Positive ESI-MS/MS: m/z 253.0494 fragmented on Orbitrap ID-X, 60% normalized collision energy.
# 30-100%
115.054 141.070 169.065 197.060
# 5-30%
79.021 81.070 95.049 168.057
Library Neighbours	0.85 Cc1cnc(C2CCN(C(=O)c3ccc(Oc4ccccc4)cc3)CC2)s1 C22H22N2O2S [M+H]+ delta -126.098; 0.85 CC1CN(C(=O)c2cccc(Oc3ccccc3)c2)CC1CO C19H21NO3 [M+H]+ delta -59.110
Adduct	[M+H-H2O]+
Formula	C15H10O5
Fragments	197.060 C13H9O2+
Class	Organoheterocyclic compounds / Benzoxepines
Name	Alternaphenol B
Smiles	Cc1cc(O)c2c(=O)c3c(O)cccc3c(=O)oc2c1
